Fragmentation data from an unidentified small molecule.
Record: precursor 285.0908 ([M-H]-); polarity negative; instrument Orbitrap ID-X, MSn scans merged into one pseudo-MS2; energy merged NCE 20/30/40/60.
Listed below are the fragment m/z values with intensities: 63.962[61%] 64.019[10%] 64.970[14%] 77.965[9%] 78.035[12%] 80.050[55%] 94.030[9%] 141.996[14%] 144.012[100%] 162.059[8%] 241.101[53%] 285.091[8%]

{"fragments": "144.012 C5H6NO2S-, 80.050 C5H6N-, 63.962 O2S-", "formula": "C12H18N2O4S", "rdbe": "5", "groups": "carboxylic acid; sulfonamide; piperidine", "smiles": "CC1CCCN(S(=O)(=O)c2cc(C(=O)O)n(C)c2)C1", "name": "1-METHYL-4-[(3-METHYLPIPERIDIN-1-YL)SULFONYL]-1H-PYRROLE-2-CARBOXYLIC ACID"}
